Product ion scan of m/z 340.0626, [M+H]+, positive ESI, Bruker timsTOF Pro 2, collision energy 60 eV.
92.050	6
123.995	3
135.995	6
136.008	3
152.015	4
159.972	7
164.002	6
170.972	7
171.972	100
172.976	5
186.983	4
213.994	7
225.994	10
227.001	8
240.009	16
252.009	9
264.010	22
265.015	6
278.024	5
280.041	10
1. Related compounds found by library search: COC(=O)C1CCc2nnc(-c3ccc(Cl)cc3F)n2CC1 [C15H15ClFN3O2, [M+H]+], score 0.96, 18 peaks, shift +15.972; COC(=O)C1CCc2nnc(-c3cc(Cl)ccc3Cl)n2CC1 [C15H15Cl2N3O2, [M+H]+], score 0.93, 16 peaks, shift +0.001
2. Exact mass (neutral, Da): 339.0541
3. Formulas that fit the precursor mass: C10H17N3O6S2 (-1.6 ppm), C14H6F5N5 (+2.9 ppm), C15H15Cl2N3O2 (+3.5 ppm), C8H9ClF3N9O (-5.1 ppm), C10H13Cl2F2N7 (-7.2 ppm); 98 CHNOPSFCl formulas within 10 ppm
4. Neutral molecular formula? C15H15Cl2N3O2
5. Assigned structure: COC(=O)C1CCc2nnc(-c3ccc(Cl)cc3Cl)n2CC1
6. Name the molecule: methyl 3-(2,4-dichlorophenyl)-5H,6H,7H,8H,9H-[1,2,4]triazolo[4,3-a]azepine-7-carboxylate
